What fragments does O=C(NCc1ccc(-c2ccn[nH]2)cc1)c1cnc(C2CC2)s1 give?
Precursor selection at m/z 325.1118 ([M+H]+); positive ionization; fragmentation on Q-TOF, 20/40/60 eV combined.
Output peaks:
STRONG (over 30%) | 77.0413; 87.0928; 157.0757; 198.1289
MEDIUM (5 to 30%) | 89.0432
